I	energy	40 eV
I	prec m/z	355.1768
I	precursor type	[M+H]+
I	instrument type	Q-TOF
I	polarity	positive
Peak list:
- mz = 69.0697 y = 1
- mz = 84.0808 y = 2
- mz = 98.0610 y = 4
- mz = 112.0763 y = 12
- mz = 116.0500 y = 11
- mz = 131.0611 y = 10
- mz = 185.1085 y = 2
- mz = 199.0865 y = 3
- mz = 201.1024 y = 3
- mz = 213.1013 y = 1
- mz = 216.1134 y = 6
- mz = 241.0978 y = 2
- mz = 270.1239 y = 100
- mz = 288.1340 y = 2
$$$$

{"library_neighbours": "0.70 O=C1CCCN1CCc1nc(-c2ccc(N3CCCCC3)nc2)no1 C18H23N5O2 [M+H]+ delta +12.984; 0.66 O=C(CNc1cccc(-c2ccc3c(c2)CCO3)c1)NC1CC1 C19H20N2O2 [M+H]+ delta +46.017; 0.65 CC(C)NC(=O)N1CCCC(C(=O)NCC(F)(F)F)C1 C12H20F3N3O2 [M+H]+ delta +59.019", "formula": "C19H22N4O3", "fragments": "270.1239 C15H16N3O2+, 216.1134 C12H14N3O+, 201.1024 C12H13N2O+, 199.0865 C12H11N2O+, 131.0611 C8H7N2+, 116.0500 C8H6N+, 112.0763 C6H10NO+, 98.0610 C5H8NO+", "smiles": "c1ccc(-c2noc(C3(C)CCC(=O)NC3)n2)cc1CN1CCCC1=O", "name": "5-methyl-5-(3-{3-[(2-oxopyrrolidin-1-yl)methyl]phenyl}-1,2,4-oxadiazol-5-yl)piperidin-2-one"}
